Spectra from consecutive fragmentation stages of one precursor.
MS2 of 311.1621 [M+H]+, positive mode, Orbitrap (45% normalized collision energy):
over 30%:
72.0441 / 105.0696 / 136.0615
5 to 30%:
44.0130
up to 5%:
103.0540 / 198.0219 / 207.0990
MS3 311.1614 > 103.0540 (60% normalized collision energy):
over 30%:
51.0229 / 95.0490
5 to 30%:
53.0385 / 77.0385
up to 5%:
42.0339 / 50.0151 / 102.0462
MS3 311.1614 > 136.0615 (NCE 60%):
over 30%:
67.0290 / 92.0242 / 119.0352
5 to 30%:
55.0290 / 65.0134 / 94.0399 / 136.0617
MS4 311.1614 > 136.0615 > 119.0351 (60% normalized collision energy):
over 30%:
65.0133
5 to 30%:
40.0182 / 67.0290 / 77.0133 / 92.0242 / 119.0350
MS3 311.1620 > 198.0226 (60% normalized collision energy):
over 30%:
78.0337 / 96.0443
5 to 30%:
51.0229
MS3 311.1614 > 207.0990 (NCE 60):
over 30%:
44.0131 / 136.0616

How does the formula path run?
C16H19N6O+ -(C8H12N6O)-> C8H7+
C16H19N6O+ -(C11H13NO)-> C5H6N5+ -(H3N)-> C5H3N4+
C16H19N6O+ -(C8H8)-> C8H11N6O+
formula	C16H18N6O
smiles	CC(NC(=O)CCn1cnc2c(N)ncnc21)c1ccccc1
